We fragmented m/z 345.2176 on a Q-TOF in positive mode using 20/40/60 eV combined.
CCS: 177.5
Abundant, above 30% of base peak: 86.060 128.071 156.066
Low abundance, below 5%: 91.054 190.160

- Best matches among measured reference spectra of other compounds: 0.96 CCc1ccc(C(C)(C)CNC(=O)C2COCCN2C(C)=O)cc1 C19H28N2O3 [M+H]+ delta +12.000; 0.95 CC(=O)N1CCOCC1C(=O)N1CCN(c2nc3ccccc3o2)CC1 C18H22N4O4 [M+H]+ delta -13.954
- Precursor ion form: [M+H]+
- Formula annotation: C20H28N2O3
- Major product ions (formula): 156.066 C7H10NO3+; 128.071 C6H10NO2+; 86.060 C4H8NO+
- Diagnostic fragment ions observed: 91.054 = benzyl/tropylium
- Write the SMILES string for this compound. CC(=O)N1CCOCC1C(=O)NCC1(Cc2ccccc2)CCCC1
